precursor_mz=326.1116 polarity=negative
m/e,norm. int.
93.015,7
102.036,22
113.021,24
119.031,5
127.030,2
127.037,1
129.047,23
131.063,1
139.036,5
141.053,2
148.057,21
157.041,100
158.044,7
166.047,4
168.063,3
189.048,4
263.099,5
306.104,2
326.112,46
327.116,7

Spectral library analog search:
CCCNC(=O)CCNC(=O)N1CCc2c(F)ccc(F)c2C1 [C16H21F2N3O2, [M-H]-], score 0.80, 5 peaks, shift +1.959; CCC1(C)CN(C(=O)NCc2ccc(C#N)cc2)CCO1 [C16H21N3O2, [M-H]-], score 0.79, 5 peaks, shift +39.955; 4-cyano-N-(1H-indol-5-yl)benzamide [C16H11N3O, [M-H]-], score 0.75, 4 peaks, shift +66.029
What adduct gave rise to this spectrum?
[M-H]-
Candidate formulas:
C18H15F2N3O (+1.7 ppm), C10H19F2N5O3S (+3.7 ppm), C15H22ClN3OS (+5.1 ppm), C11H18N7O3P (-6.1 ppm); 51 CHNOPSFCl formulas within 10 ppm
Best-fit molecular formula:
C18H15F2N3O
Exercise: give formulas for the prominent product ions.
157.041 C9H5N2O-, 148.057 C9H7FN-, 113.021 C6H3F2-
SMILES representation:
N#Cc1cccc(CNC(=O)N2CCc3c(F)ccc(F)c3C2)c1
MS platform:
Bruker timsTOF Pro 2
Collision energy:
stepped 20/40/60 eV
CCS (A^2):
178.0
